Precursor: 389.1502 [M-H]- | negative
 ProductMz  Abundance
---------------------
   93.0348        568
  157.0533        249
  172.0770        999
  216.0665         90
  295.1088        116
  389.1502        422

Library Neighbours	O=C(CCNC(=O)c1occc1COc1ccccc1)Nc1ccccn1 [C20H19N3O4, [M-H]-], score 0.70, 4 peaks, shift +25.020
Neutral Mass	390.1580
Formula	C23H22N2O4
Name	N-[1-(1-methyl-2-oxo-2,3-dihydro-1H-indol-5-yl)ethyl]-3-(phenoxymethyl)furan-2-carboxamide
Smiles	CC(NC(=O)c1occc1COc1ccccc1)c1ccc2c(c1)CC(=O)N2C
Instrument	Bruker timsTOF Pro 2
Collision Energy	20/40/60 eV combined
Ccs	204.3
